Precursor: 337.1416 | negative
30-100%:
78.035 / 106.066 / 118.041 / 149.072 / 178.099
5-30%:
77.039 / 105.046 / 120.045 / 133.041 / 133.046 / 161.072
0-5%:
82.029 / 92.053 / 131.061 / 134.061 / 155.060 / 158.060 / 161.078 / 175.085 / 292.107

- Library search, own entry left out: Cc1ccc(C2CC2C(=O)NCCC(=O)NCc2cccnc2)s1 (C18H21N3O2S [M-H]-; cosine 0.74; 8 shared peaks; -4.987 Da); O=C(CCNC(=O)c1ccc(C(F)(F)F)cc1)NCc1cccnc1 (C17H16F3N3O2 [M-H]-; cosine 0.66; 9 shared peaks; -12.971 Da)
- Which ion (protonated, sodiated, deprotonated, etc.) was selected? [M-H]-
- Composition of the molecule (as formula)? C17H18N6O2
- What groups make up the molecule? amide; benzene ring; pyridine
- SMILES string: O=C(CCNC(=O)Cn1nnc2ccccc21)NCc1cccnc1
- Compound: 3-[2-(1H-1,2,3-benzotriazol-1-yl)acetamido]-N-[(pyridin-3-yl)methyl]propanamide
- Instrument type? Bruker timsTOF Pro 2
- Collision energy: 40 eV
- Collision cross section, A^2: 188.8
